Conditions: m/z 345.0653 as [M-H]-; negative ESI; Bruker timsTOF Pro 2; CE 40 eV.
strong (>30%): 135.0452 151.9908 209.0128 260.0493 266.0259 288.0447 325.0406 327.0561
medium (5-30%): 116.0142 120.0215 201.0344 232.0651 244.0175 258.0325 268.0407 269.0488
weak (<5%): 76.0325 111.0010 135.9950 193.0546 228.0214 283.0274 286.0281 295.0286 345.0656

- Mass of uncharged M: 346.0720
- Can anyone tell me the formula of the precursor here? C17H14ClN2O4-
- Which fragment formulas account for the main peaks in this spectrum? 288.0447 C15H11ClNO3-, 151.9908 C7H3ClNO-, 135.0452 C8H7O2-
- Annotate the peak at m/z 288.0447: C15H11ClNO3-
- Fragment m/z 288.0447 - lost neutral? C2H3NO
- Chemical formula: C17H15ClN2O4
- How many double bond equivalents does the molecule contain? 11
- Moieties: ester; amide; methoxy; benzene ring; aryl chloride
- SMILES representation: CNC(=O)c1cc(Cl)ccc1NC(=O)c1ccc(C(=O)OC)cc1
